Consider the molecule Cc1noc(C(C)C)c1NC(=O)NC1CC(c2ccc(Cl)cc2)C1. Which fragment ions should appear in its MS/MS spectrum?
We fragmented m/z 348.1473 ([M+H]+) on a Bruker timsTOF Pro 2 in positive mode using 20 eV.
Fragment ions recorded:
- 100.076 | 20% [C5H10NO+]
- 113.107 | 3% [C6H13N2+]
- 114.092 | 19%
- 124.076 | 70% [C7H10NO+]
- 141.103 | 100% [C7H13N2O+]
- 165.047 | 5% [C10H10Cl+]
- 278.105 | 3% [C14H17ClN3O+]
- 348.147 | 7% [C18H23ClN3O2+]
